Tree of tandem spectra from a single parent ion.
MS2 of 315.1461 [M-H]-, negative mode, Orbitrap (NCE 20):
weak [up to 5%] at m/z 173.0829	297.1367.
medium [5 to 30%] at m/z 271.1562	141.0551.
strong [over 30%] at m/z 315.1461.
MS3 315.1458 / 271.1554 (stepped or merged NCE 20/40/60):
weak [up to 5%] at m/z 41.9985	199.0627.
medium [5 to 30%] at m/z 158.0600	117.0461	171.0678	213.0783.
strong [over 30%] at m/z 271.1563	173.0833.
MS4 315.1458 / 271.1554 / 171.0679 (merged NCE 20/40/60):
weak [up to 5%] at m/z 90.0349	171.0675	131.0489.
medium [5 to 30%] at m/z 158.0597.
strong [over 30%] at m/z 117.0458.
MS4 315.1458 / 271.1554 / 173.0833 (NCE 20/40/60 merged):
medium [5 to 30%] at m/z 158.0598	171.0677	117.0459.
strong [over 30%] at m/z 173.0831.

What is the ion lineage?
C16H19N4O3-, minus CO2 gives C15H19N4O-, minus C6H12O gives C9H7N4-
C16H19N4O3-, minus CO2 gives C15H19N4O-, minus C6H10O gives C9H9N4-
Proposed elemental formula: C16H20N4O3. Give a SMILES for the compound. Cn1cnnc1-c1cccc(NC(=O)CC(C)(C)CC(=O)O)c1. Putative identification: 3,3-dimethyl-5-{[3-(4-methyl-4H-1,2,4-triazol-3-yl)phenyl]amino}-5-oxopentanoic acid.
